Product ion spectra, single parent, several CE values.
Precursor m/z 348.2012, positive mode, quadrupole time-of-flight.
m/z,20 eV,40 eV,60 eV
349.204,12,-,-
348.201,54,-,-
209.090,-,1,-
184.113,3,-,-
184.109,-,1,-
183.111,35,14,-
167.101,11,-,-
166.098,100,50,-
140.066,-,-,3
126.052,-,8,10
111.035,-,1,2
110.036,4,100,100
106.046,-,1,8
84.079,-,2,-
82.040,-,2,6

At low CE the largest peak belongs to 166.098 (C8H12N3O+); by high CE, 110.036 (C4H4N3O+) is largest.
Q: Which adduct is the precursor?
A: [M+H]+
Q: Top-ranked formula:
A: C15H24F3N5O
Q: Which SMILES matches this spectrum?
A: CC(C)Cn1cc(NC(=O)N2CCN(CC(F)(F)F)C(C)C2)cn1
